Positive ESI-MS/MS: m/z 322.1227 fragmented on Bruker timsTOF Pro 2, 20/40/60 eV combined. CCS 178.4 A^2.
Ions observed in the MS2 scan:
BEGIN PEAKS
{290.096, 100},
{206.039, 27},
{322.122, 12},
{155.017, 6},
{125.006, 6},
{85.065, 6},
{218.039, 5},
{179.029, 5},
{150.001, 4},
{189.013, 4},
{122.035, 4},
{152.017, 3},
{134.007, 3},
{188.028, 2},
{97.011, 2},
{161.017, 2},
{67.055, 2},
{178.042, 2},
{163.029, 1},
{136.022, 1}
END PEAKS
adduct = [M+H]+
candidate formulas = C11H22ClF2NO5 (-0.1 ppm), C15H16F5NO (+0.7 ppm), C15H19N3O3S (+2.2 ppm), C18H15F4N (+4.2 ppm), C12H21Cl2N5O (+9.7 ppm); 53 CHNOPSFCl formulas within 10 ppm
formula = C15H19N3O3S
precursor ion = C15H20N3O3S+
smiles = COCc1ccsc1C(=O)Nc1cnn(CC2CCCO2)c1
